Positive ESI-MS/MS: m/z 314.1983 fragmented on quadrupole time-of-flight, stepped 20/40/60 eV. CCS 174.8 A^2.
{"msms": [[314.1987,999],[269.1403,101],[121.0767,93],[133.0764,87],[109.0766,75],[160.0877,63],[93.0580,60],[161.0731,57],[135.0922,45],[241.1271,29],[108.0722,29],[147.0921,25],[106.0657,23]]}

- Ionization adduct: [M+H]+
- What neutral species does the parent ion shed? C2H7N (dimethylamine or ethylamine) to 269.1403
- Deduce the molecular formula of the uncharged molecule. C17H23N5O
- Structure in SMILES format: Cc1cc(N2CCCC(c3n[nH]cc3C(=O)N(C)C)C2)ccn1
- Title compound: N,N-dimethyl-3-[1-(2-methylpyridin-4-yl)piperidin-3-yl]-1H-pyrazole-4-carboxamide
